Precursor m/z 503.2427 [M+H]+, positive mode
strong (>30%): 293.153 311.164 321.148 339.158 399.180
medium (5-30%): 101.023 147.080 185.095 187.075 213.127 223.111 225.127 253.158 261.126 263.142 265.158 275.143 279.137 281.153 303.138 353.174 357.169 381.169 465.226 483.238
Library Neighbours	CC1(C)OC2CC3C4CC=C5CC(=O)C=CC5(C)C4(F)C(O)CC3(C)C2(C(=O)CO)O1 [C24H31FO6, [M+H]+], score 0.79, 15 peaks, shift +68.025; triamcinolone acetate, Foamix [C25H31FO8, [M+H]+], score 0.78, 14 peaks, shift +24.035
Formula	C28H35FO7
Smiles	CC(=O)OCC(=O)C12OC3(CCCC3)OC1CC1C3CCC4=CC(=O)C=CC4(C)C3(F)C(O)CC12C
Name	amcinonide
Instrument	Orbitrap ID-X
Collision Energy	15% (normalized)
